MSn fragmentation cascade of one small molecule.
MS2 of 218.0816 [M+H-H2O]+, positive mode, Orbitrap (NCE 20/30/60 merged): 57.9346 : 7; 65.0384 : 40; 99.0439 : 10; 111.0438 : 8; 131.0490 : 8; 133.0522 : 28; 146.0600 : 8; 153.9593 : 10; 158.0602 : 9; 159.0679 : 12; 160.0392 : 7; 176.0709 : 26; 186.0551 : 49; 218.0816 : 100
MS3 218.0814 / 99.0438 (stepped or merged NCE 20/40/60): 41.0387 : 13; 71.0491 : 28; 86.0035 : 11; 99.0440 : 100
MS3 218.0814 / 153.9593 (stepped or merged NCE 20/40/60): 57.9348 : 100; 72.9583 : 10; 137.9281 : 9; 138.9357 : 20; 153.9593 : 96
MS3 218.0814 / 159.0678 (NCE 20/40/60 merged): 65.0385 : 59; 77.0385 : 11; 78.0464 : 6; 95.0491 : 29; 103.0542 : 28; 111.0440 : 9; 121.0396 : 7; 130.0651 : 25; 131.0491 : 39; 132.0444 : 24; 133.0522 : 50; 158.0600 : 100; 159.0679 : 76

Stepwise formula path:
C12H12NO3+, minus C7H5NO gives C5H7O2+
C12H12NO3+, minus C2H3O2 gives C10H9NO+
Q: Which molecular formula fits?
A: C12H13NO4
Q: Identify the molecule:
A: 3-(4-HYDROXYPHENYL)-4,5-DIHYDRO-5-ISOXAZOLE-ACETIC ACID METHYL ESTER
Q: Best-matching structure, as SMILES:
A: COC(=O)CC1CC(c2ccc(O)cc2)=NO1
